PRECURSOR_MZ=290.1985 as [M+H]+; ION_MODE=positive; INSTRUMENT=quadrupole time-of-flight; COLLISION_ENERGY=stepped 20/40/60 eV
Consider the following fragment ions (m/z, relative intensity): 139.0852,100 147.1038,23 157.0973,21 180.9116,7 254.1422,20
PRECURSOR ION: C15H24N5O+
FRAGMENTS: 147.1038 C10H13N+
FORMULA: C15H23N5O
SMILES: CC(C)n1cc(C2CN(Cc3cc[nH]n3)CC2CO)cn1
